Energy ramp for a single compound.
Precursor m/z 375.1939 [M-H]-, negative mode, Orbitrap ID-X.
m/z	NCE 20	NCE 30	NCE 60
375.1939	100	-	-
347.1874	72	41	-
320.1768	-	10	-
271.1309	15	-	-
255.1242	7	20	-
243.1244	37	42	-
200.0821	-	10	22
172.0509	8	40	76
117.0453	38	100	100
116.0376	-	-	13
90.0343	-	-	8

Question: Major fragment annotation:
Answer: 271.1309 C13H15N6O-, 243.1244 C13H15N4O-
Question: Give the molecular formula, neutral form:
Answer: C21H24N6O
Question: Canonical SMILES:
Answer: O=C(NCC1CCN(CCc2ccccc2)C1)c1ccc(-n2cnnn2)cc1
